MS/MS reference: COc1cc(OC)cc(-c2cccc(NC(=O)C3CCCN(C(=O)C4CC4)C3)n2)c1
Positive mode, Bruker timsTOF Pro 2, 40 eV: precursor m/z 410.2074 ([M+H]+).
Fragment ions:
112.0762 100 C6H10NO+ / 84.0811 97 C5H10N+ / 152.1075 70 C9H14NO+ / 231.1134 65 C13H15N2O2+ / 180.1025 27 C10H14NO2+ / 324.1711 15 C19H22N3O2+ / 243.1127 12 C14H15N2O2+ / 69.0338 11 C4H5O+
CCS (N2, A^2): 204.0
